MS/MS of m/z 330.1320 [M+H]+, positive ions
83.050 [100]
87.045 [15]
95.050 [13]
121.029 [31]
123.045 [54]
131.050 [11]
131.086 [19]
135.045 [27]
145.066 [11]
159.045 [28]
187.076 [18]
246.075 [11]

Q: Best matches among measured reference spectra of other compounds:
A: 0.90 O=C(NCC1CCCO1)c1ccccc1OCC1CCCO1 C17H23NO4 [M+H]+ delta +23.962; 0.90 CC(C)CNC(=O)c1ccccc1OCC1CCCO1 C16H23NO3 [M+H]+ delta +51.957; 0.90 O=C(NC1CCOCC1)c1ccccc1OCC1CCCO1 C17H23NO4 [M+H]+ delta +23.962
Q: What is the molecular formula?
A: C16H18F3NO3
Q: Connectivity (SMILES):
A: O=C(c1ccccc1OCC1CCCO1)N1CC(C(F)(F)F)C1
Q: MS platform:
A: Bruker timsTOF Pro 2
Q: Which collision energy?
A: 40 eV
Q: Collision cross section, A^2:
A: 170.4
